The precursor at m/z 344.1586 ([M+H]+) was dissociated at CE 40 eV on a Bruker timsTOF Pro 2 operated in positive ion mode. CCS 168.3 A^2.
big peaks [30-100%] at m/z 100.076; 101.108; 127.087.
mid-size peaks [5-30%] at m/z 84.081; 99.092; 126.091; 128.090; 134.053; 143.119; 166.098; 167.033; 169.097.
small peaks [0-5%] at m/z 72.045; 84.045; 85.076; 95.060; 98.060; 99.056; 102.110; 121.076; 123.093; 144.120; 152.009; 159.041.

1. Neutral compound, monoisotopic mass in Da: 343.1508
2. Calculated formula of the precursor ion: C16H21F3N3O2+
3. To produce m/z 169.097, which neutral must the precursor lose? C8H8F3N
4. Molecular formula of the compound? C16H20F3N3O2
5. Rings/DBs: 7
6. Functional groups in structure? amide, urea, benzene ring, aryl fluoride
7. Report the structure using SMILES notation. CC(=O)N1CCCN(C(=O)NCCc2cc(F)c(F)c(F)c2)CC1
